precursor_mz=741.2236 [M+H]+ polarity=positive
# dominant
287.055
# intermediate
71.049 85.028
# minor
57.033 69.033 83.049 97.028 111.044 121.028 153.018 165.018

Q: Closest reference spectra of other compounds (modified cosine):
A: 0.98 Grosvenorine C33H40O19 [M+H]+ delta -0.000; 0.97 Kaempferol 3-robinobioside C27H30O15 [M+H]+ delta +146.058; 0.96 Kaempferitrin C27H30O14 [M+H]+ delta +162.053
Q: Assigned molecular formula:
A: C33H40O19
Q: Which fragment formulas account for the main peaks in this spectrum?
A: 287.055 C15H11O6+; 85.028 C4H5O2+; 71.049 C4H7O+
Q: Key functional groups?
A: phenol; alcohol; glycoside; benzene ring
Q: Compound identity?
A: Clitorin
Q: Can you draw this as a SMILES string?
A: CC1OC(OCC2OC(Oc3c(-c4ccc(O)cc4)oc4cc(O)cc(O)c4c3=O)C(OC3OC(C)C(O)C(O)C3O)C(O)C2O)C(O)C(O)C1O
Q: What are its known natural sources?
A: Lysimachia nummularia, Lysimachia fortunei, Lysimachia christinae and 11 more
Q: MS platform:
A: Orbitrap ID-X
Q: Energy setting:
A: NCE 60
